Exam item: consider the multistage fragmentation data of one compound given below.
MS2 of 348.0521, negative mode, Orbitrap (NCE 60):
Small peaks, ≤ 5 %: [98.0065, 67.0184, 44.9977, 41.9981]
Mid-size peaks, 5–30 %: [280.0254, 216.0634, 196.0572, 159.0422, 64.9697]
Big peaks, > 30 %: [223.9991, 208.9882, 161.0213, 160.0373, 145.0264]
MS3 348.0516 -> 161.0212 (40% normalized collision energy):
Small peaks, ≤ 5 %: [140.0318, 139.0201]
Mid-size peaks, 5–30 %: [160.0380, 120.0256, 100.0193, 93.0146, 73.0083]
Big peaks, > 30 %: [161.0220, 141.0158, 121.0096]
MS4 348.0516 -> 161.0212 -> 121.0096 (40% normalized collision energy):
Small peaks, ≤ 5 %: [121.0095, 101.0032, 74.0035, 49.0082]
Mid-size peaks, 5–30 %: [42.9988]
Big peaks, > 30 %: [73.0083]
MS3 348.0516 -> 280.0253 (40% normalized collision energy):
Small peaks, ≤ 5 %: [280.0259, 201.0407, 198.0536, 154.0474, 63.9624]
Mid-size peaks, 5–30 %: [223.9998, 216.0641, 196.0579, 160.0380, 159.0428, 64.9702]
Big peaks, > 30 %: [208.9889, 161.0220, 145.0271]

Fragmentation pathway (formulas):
C14H13F3NO4S- -(CH5FO2)-> C13H8F2NO2S-
Adduct: [M-H]-
Formula: C14H14F3NO4S
Smiles: CC(O)(CNS(=O)(=O)c1ccc(C(F)(F)F)cc1)c1ccco1
